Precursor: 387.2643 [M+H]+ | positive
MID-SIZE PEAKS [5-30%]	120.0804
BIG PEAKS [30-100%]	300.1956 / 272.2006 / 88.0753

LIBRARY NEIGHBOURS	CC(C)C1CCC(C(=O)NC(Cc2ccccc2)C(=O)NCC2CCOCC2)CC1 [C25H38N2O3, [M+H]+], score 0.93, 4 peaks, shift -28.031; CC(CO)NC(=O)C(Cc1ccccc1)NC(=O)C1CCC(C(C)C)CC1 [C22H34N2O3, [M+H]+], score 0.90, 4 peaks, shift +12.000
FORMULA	C23H34N2O3
SMILES	CC(C)C1CCC(C(=O)NC(Cc2ccccc2)C(=O)N2CCOCC2)CC1
INSTRUMENT	Orbitrap ID-X
COLLISION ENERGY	NCE 15
